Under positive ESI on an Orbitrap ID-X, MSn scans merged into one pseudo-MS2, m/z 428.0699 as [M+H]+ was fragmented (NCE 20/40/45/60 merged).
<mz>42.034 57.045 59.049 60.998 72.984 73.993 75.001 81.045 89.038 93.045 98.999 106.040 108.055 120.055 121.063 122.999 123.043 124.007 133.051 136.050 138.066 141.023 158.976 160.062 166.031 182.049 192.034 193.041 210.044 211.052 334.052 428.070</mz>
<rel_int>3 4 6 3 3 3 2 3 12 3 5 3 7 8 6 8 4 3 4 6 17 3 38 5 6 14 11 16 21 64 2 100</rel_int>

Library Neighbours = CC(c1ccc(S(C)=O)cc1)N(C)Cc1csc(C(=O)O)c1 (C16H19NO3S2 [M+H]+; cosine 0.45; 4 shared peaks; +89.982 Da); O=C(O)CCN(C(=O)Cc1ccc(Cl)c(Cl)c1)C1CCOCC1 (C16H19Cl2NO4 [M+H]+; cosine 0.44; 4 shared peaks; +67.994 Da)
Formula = C17H19Cl2N5O2S
Fragments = 210.044 C7H8N5OS+, 182.049 C6H8N5S+, 158.976 C7H5Cl2+
Smiles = COCCn1c(SCc2ccc(Cl)cc2Cl)nnc1-c1cn(C)nc1OC
